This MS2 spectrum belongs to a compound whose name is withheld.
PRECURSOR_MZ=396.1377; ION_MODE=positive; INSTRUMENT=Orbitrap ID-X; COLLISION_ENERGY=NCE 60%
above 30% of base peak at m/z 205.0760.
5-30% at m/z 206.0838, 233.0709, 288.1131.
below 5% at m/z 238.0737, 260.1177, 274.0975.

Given [M+H]+, one obtains M = 396.1377 - 1.0073 = 395.1304 Da.
Accurate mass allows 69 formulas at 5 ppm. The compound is C21H21N3O3S (+0.2 ppm, 13 rings plus double bonds).
Diagnostic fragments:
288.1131 C18H14N3O+, loss of C3H8O2S
233.0709 C15H9N2O+, loss of C6H13NO2S
205.0760 C14H9N2+, loss of C7H13NO3S
Fragment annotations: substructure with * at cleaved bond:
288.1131 *CCC(*)NC(=O)c1cc(-c2ccccn2)nc2ccccc12
233.0709 *C(=O)c1cc(-c2ccccn2)nc2ccccc12
205.0760 *c1cc(-c2ccccn2)nc2ccccc12
Identified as c1cccc2nc(-c3ccccn3)cc(C(=O)NC(CCSC)C(=O)OC)c12 (molecular formula C21H21N3O3S).
